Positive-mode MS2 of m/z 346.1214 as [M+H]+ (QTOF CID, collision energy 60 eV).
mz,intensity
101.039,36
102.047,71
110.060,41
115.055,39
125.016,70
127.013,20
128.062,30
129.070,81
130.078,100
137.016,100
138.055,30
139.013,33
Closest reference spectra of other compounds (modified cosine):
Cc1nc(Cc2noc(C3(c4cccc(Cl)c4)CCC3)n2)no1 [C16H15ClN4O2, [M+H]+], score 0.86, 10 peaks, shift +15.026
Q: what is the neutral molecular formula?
C19H20ClNO3
Write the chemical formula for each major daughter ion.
137.016 C8H6Cl+; 130.078 C10H10+; 129.070 C10H9+
Do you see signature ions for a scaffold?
125.016 = chlorobenzyl
What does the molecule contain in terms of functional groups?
amide; methoxy; benzene ring; aryl chloride
Structure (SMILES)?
COc1ccc(NC(=O)C2(c3cccc(Cl)c3)CCC2)cc1OC
